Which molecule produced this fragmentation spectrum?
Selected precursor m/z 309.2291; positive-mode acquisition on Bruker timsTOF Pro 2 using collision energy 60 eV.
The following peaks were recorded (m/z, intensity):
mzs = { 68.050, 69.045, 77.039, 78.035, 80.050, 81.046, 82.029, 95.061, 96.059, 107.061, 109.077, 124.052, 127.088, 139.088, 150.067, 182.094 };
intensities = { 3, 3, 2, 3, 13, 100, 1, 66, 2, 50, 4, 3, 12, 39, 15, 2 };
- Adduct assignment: [M+H]+
- Anyone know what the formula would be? C16H28N4O2
- Molecular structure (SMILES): COCCn1cc(CNC(=O)NC2CCC(C)CC2C)cn1
